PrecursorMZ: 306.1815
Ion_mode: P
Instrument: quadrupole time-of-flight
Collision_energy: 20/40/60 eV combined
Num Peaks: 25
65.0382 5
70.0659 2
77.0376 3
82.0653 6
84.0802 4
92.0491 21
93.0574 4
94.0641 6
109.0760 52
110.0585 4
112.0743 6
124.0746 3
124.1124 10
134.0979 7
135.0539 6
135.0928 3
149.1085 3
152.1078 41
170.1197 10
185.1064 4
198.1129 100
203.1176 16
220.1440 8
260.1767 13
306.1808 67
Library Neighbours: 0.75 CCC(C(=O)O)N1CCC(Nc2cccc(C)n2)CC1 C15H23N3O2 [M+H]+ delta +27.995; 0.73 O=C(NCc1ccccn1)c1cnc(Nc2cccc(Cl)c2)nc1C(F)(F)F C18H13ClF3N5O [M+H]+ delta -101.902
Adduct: [M+H]+
Candidate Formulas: C16H23N3O3 (+0.9 ppm), C11H24ClN7O (+3.7 ppm), C9H20FN9O2 (+6.0 ppm), C12H19N9O (+9.7 ppm); 15 CHNOPSFCl formulas within 10 ppm
Formula: C16H23N3O3
Fragments: 260.1767 C15H22N3O+; 203.1176 C12H15N2O+; 198.1129 C10H16NO3+; 170.1197 C9H16NO2+; 152.1078 C9H14NO+; 124.1124 C8H14N+; 109.0760 C6H9N2+; 92.0491 C6H6N+
Groups: carboxylic acid; amide; tertiary amine; pyridine; piperidine
Smiles: CCC(C(=O)O)N1CCC(C(=O)Nc2ccc(C)cn2)CC1
